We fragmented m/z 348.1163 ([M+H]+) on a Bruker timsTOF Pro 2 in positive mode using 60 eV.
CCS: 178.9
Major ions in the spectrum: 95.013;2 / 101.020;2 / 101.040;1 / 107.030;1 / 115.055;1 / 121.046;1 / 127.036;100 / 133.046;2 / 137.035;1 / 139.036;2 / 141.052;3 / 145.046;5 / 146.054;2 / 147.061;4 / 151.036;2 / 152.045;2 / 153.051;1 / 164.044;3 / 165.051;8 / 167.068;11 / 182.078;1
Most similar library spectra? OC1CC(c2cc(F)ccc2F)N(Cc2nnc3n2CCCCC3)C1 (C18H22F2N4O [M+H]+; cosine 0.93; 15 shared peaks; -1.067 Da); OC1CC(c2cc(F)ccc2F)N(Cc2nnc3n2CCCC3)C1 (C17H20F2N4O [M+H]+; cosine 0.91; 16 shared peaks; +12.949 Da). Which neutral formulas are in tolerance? C17H15F2N3O3 (+2.5 ppm), C9H20ClF2N7OS (-4.7 ppm), C25H14FN (-5.8 ppm), C15H14F5N3O (+9.6 ppm); 79 CHNOPSFCl formulas within 10 ppm. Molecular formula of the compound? C17H15F2N3O3. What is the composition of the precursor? C17H16F2N3O3+. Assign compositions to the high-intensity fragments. 167.068 C10H9F2+, 165.051 C10H7F2+, 164.044 C7H6N3O2+, 147.061 C10H8F+, 127.036 C7H5F2+. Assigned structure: OC1CC(c2cc(F)ccc2F)N(Cc2nnc(-c3ccco3)o2)C1. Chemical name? 5-(2,5-difluorophenyl)-1-{[5-(furan-2-yl)-1,3,4-oxadiazol-2-yl]methyl}pyrrolidin-3-ol.
